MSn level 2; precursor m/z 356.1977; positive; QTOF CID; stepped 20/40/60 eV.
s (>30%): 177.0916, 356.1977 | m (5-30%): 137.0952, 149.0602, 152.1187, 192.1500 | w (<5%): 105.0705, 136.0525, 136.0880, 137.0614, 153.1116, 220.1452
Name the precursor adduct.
[M+H]+
State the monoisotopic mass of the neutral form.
355.1896
Possible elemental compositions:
C13H31ClN5O2P (+0.1 ppm), C20H25N3O3 (+2.3 ppm), C10H26FN9O2S (-2.8 ppm), C14H27F2N3O5 (-4.1 ppm), C12H30ClN7OS (-4.7 ppm); 43 CHNOPSFCl formulas within 10 ppm
Formula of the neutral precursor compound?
C20H25N3O3
Which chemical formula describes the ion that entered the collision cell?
C20H26N3O3+
Write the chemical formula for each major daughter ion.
192.1500 C11H18N3+, 177.0916 C11H13O2+, 152.1187 C8H14N3+, 149.0602 C9H9O2+, 137.0952 C9H13O+, 137.0614 C8H9O2+
functional_groups:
amide, benzene ring, pyrimidine
Inferred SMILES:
CC(C)(C)c1ncc(NC(=O)C(C)(C)c2ccc3c(c2)OCCO3)cn1
